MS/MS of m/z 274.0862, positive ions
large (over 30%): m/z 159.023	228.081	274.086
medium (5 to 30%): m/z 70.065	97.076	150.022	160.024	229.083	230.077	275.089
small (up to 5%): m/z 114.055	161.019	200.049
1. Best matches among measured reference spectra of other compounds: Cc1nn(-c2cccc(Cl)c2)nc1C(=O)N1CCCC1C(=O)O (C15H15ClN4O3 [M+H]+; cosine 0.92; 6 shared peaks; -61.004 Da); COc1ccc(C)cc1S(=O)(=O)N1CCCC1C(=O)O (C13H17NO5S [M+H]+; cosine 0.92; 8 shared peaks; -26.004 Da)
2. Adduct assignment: [M+H]+
3. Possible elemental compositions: C10H15N3O4S (+2.2 ppm), C6H14F2N5O3P (-4.8 ppm), C7H14ClF2N5O2 (-5.4 ppm), C9H18F2NO2PS (+9.3 ppm), C14H7N7 (+9.6 ppm); 36 CHNOPSFCl formulas within 10 ppm
4. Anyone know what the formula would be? C10H15N3O4S
5. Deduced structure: CCn1cc(S(=O)(=O)N2CCCC2C(=O)O)cn1
6. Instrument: Bruker timsTOF Pro 2
7. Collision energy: 20 eV
8. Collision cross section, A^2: 159.0
